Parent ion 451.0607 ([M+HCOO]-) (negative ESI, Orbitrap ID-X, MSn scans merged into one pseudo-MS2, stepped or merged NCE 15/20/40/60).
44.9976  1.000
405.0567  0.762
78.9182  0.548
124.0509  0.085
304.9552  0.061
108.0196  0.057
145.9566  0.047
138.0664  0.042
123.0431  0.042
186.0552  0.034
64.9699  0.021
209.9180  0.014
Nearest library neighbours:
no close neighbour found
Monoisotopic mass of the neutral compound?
406.0641
Candidate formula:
C17H19BrN4O3
Which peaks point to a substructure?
78.9182 = bromide
Which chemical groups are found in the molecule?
amide, methoxy, benzene ring, pyrrolidine, pyrazole, aryl bromide
Can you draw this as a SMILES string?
COc1ccc(Br)c(C(=O)N2CCC(n3cc(NC(C)=O)cn3)C2)c1
Can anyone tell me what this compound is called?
N-{1-[1-(2-bromo-5-methoxybenzoyl)pyrrolidin-3-yl]-1H-pyrazol-4-yl}acetamide
